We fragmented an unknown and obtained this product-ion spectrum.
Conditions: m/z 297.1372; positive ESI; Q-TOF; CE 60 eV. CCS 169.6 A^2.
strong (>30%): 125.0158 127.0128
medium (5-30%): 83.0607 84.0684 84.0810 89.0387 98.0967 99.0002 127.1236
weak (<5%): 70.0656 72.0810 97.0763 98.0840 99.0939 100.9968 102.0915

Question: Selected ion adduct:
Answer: [M+H]+
Question: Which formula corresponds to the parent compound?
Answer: C15H21ClN2O2
Question: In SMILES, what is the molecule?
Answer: CCC(C(=O)O)N1CCN(Cc2cccc(Cl)c2)CC1
